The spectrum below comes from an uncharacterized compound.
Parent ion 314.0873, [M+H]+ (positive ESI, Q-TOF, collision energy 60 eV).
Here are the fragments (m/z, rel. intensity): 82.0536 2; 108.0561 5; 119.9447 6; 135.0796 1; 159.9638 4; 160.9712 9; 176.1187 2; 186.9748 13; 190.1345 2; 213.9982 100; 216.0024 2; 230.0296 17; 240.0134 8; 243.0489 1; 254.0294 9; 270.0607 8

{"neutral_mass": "313.0790", "formula": "C13H20BrN3O", "groups": "alcohol, aniline nitrogen, pyrimidine, aryl bromide", "smiles": "C1C(O)CC1CNc1nc(C(C)C)nc(C)c1Br"}
